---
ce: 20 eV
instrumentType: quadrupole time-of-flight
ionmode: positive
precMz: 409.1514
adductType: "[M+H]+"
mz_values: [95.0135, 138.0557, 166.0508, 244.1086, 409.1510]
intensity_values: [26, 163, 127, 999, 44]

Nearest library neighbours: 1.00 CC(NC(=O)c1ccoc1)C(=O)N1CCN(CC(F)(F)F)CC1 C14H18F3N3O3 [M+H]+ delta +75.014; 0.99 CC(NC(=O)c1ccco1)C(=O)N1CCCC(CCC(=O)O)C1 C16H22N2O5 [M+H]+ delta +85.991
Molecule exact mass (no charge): 408.1434
Possible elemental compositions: C21H20N4O5 (+1.8 ppm), C12H25N8O4PS (-3.9 ppm), C15H31Cl2FN2O3S (+6.1 ppm), C13H23Cl2FN10 (-6.6 ppm), C15H18F2N10S (+9.0 ppm); 176 CHNOPSFCl formulas within 10 ppm
Empirical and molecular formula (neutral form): C21H20N4O5
Ion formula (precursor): C21H21N4O5+
Which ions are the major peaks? 244.1086 C13H14N3O2+; 166.0508 C8H8NO3+; 138.0557 C7H8NO2+
Which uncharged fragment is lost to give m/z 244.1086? C8H7NO3
Structural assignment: COc1cc(NC(=O)C(C)NC(=O)c2ccoc2)ccc1NC(=O)c1cccnc1
